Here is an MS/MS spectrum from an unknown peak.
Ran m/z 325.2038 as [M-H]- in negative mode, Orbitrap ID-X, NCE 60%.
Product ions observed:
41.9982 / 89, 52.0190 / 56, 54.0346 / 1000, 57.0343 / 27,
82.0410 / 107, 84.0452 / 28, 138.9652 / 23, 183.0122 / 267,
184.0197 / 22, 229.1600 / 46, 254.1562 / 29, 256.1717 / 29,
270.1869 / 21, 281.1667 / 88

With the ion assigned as [M-H]-, the free molecule has mass 325.2038 + 1.0073 = 326.2111.
5 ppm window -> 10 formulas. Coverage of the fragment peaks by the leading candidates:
C19H26N4O +1.3 ppm, 83%
C16H27FN4O2 -2.2 ppm, 83%
C9H24F2N10O +2.5 ppm, 80%
Parsimony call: C19H26N4O (+1.3 ppm, RDBE 9) beats C16H27FN4O2, which covers the fragments equally but needs more heteroatom kinds.
Assign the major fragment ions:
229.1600 C16H21O-, loss of C3H4N4
82.0410 C3H4N3-, loss of C16H21NO
41.9982 CNO-, loss of C18H25N3; cyanate
Putative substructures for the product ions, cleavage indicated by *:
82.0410 *c1cnnn1C
Conclusion: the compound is Cn1nncc1CNC(=O)c1ccc2c(c1)C(C)(C)CCC2(C)C, formula C19H26N4O.
